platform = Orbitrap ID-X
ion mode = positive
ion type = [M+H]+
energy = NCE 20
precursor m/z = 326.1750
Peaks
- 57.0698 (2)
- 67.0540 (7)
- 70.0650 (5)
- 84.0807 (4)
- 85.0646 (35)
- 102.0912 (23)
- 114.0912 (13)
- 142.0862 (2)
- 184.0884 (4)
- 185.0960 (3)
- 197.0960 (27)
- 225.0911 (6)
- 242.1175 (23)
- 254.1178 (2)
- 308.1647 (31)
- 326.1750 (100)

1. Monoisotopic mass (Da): 325.1678
2. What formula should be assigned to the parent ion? C20H24NO3+
3. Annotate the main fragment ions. 308.1647 C20H22NO2+, 242.1175 C15H16NO2+, 225.0911 C15H13O2+, 197.0960 C14H13O+, 114.0912 C6H12NO+, 102.0912 C5H12NO+, 85.0646 C5H9O+, 67.0540 C5H7+
4. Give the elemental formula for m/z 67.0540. C5H7+
5. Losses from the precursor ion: H2O (water) to 308.1647
6. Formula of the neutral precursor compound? C20H23NO3
7. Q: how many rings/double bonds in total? 10
8. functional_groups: amide; benzene ring
9. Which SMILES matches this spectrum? Cc1ccc(-c2ccc(OCC(=O)NCC3CCCO3)cc2)cc1
